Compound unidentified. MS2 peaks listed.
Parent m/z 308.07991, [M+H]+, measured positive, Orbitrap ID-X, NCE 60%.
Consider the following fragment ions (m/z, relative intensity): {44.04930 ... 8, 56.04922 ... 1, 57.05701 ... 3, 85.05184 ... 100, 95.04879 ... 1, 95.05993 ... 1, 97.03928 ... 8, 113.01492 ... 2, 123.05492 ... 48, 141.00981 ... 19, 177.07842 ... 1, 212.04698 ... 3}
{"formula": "C14H14ClN3O3", "smiles": "O=C(COc1ccc(Cl)cc1)NCCn1ncccc1=O"}
